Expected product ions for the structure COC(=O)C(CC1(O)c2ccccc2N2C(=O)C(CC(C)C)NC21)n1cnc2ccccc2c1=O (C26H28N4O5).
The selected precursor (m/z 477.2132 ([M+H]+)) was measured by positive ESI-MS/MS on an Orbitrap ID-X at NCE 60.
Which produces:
ProductMz, rel_int %
120.0442, 32
130.0650, 100
147.0554, 69
156.0683, 57
158.0601, 39
169.0764, 62
171.0555, 13
183.0922, 31
